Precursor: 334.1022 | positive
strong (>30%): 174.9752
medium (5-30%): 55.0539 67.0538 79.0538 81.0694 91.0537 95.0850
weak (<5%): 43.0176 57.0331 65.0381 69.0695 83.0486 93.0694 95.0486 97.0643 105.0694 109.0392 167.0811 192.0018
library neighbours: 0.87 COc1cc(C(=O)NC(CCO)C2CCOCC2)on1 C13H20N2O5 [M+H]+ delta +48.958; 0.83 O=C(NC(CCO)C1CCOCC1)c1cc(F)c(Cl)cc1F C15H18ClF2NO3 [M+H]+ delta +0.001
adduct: [M+H]+
formula: C15H18ClF2NO3
fragments: 174.9752 C7H2ClF2O+; 97.0643 C6H9O+; 95.0850 C7H11+; 91.0537 C7H7+; 81.0694 C6H9+; 79.0538 C6H7+; 67.0538 C5H7+; 55.0539 C4H7+
smiles: O=C(NC(CCO)C1CCOCC1)c1cc(F)c(F)cc1Cl
instrument: Orbitrap ID-X
collision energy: NCE 60%
